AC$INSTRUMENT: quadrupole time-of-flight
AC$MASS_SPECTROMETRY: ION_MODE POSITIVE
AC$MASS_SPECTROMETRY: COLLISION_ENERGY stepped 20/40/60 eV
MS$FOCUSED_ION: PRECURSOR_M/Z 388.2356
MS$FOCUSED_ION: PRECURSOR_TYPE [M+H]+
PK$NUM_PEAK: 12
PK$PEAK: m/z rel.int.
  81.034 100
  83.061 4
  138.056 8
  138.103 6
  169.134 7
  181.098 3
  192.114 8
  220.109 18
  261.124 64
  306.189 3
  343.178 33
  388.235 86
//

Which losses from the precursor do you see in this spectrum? C2H7N (dimethylamine or ethylamine) to 343.178. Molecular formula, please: C20H29N5O3. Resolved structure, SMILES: CCN1C(=O)CC(C(=O)N(CCN(C)C)Cc2ccco2)C1c1nccn1C.
